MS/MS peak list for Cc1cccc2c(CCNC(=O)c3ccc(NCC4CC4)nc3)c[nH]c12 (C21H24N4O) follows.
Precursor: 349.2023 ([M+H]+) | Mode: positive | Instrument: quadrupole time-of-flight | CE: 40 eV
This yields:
S (>30%): m/z 121.040 [C6H5N2O+] / 158.097 [C11H12N+] / 175.087 [C10H11N2O+]
M (5-30%): m/z 93.045 [C5H5N2+] / 133.040 [C7H5N2O+] / 143.074 [C10H9N+] / 148.100 [C9H12N2+] / 157.090 [C11H11N+] / 170.097 / 204.114 [C11H14N3O+]
W (<5%): m/z 106.052 [C6H6N2+] / 118.053 [C7H6N2+] / 138.067 [C6H8N3O+] / 146.061 [C9H8NO+] / 147.056 [C8H7N2O+] / 147.093 [C9H11N2+] / 150.067 [C7H8N3O+] / 162.066 [C8H8N3O+] / 192.114 [C10H14N3O+] / 349.202 [C21H25N4O+]
Ion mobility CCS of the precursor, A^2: 186.8
